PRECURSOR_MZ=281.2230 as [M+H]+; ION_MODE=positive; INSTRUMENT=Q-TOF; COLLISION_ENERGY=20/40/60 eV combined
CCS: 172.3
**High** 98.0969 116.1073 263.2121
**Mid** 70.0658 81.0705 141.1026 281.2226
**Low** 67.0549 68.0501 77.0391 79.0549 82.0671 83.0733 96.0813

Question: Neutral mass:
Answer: 280.2151
Question: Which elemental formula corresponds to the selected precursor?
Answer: C16H29N2O2+
Question: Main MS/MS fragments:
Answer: 263.2121 C16H27N2O+, 141.1026 C7H13N2O+, 116.1073 C6H14NO+, 98.0969 C6H12N+, 81.0705 C6H9+, 79.0549 C6H7+, 70.0658 C4H8N+, 67.0549 C5H7+
Question: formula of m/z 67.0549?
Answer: C5H7+
Question: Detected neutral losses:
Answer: H2O (water) to 263.2121
Question: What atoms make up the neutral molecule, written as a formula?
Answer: C16H28N2O2
Question: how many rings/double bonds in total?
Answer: 4
Question: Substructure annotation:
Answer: alcohol, urea
Question: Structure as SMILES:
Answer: OC1(CN(C)C(=O)NCC2(C3CCC3)CCC2)CCC1
